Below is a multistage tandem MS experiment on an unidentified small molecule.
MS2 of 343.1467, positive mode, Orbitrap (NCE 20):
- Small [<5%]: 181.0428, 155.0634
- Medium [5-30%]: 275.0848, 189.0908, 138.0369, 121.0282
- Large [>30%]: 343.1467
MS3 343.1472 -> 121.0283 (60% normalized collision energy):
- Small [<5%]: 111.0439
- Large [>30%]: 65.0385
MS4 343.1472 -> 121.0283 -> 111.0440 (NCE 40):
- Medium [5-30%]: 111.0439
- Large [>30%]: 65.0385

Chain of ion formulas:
C19H23N2O2S+ -(C12H18N2S)-> C7H5O2+
Adduct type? [M+H]+
Proposed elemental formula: C19H22N2O2S
Elucidated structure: CCc1ccc(C=NNC(=O)c2ccc(OC3CCCC3)cc2)s1
Which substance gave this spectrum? 4-(cyclopentyloxy)-N'-[(5-ethyl-2-thienyl)methylene]benzohydrazide
